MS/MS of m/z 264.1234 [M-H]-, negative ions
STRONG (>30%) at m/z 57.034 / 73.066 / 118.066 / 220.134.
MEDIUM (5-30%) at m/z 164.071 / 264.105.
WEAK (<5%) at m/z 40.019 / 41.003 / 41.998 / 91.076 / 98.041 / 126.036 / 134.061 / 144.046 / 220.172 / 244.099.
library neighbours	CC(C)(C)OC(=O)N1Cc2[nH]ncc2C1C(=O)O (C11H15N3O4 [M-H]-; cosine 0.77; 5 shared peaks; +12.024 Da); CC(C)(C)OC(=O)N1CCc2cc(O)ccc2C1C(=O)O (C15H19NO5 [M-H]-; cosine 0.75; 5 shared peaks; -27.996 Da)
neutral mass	265.1314
formula	C14H19NO4
fragments	220.134 C13H18NO2-; 164.071 C9H10NO2-; 118.066 C8H8N-; 73.066 C4H9O-; 57.034 C3H5O-
rdbe	6
groups	carboxylic acid, carbamate, benzene ring
smiles	CN(C(=O)OC(C)(C)C)C(C(=O)O)c1ccccc1
name	boc-d-n-me-phg-oh
instrument	Orbitrap ID-X
collision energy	NCE 15/20/60 merged
